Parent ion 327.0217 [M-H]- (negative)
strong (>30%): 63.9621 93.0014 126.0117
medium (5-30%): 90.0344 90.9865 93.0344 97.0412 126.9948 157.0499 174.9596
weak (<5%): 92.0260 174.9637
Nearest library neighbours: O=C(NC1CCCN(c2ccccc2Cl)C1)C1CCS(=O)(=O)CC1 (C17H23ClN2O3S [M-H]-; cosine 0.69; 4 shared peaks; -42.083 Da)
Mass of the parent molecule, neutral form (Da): 328.0285
Possible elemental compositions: C13H13ClN2O4S (+1.6 ppm), C13H6FN6O2P (+4.8 ppm), C10H10FN6O2PS (-5.4 ppm); 112 CHNOPSFCl formulas within 10 ppm
Which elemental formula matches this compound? C13H13ClN2O4S
2D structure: Cc1cc(NC(=O)C(C)S(=O)(=O)c2ccccc2Cl)on1
What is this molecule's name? 2-(2-chlorobenzenesulfonyl)-N-(3-methyl-1,2-oxazol-5-yl)propanamide
Which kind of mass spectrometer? Bruker timsTOF Pro 2
CE: 60 eV
Collision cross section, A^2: 165.7
